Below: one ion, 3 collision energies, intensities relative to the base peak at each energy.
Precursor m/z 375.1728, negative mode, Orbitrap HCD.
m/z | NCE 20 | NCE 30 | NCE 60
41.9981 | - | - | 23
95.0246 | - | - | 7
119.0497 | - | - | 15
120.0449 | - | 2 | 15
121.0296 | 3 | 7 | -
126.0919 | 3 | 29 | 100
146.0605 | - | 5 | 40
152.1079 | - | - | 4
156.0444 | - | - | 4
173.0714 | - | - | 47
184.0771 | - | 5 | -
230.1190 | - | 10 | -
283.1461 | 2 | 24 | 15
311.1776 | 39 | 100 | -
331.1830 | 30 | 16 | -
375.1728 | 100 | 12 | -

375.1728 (C20H24FN2O4-) is most intense at low collision energy but is overtaken by 126.0919 (C7H12NO-) at high collision energy.
Q: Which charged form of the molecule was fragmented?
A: [M-H]-
Q: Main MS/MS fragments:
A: 331.1830 C19H24FN2O2-; 146.0605 C9H8NO-; 126.0919 C7H12NO-; 120.0449 C7H6NO-; 119.0497 C8H7O-; 41.9981 CNO-
Q: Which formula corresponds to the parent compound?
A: C20H25FN2O4
Q: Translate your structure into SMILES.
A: O=C(O)c1ccc(C(=O)N2CCC(NC(=O)C3CCCCC3)CC2)c(F)c1
